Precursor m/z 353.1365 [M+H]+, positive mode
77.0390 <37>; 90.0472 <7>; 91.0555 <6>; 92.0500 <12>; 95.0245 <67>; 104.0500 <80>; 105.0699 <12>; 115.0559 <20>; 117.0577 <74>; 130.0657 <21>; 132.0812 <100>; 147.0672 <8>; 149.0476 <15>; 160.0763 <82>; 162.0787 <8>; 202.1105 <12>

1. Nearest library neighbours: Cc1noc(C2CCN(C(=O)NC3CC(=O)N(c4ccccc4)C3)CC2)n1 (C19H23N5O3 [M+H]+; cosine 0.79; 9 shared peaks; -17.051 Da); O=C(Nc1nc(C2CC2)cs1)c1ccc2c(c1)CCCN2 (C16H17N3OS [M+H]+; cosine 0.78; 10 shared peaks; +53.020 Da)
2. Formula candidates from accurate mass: C10H22F2N2O9 (-0.3 ppm), C17H16N6O3 (+2.4 ppm), C17H19ClF2N4 (+7.4 ppm), C9H23F2N4O6P (-8.8 ppm), C15H15F3N6O (+9.3 ppm); 87 CHNOPSFCl formulas within 10 ppm
3. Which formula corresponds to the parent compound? C17H16N6O3
4. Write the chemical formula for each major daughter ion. 160.0763 C10H10NO+; 132.0812 C9H10N+; 104.0500 C7H6N+
5. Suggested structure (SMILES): O=C(Cn1ncn2nccc2c1=O)NC1CC(=O)N(c2ccccc2)C1
6. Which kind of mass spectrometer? Bruker timsTOF Pro 2
7. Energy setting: 60 eV
8. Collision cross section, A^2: 182.9
